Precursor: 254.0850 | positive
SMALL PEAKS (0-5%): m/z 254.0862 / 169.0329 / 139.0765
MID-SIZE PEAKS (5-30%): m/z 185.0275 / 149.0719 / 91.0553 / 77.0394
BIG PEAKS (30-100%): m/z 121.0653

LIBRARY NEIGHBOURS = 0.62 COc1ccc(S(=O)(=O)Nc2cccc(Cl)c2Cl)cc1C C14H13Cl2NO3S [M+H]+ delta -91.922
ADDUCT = [M+H-NH3]+
FORMULA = C12H18N2O3S
RDBE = 5
SMILES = CCOc1cccc(S(=O)(=O)NC2CC(N)C2)c1
INSTRUMENT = Bruker timsTOF Pro 2
COLLISION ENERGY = 20 eV
CCS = 157.6
